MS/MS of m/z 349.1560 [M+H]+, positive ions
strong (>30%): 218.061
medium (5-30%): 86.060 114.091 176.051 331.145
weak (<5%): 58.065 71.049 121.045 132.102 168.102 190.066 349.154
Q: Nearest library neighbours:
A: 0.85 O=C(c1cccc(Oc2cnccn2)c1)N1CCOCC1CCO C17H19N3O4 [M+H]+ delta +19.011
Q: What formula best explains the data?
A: C18H21FN2O4
Q: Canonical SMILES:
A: O=C(CCc1ncc(-c2ccccc2F)o1)N1CCOCC1CCO
Q: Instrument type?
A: Orbitrap ID-X
Q: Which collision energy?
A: NCE 30
